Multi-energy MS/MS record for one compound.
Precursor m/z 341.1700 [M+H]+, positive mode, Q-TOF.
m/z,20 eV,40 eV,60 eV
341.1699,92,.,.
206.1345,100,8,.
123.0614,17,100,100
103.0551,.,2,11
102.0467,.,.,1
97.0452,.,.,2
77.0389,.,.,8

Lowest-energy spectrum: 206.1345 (C13H17FN+) on top. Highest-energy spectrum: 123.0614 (C8H8F+) on top.
Q: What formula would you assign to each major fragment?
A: 206.1345 C13H17FN+; 123.0614 C8H8F+
Q: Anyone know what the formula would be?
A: C17H25FN2O2S
Q: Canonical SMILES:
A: Cc1cc(CN2CCC(N3CCS(=O)(=O)CC3)CC2)ccc1F
